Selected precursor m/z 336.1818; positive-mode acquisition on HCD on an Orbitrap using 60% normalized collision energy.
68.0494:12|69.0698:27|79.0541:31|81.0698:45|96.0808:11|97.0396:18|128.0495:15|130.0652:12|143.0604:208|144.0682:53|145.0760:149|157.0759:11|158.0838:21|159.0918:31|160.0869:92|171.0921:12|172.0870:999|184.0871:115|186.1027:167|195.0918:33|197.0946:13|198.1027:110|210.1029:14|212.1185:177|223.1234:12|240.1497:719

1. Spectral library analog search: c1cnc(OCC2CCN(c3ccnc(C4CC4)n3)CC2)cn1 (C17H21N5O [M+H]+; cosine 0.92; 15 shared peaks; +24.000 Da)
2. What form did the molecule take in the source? [M+H]+
3. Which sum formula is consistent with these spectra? C19H21N5O
4. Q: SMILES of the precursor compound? Cc1nnc(N2CCC(COc3cnccn3)CC2)c2ccccc12
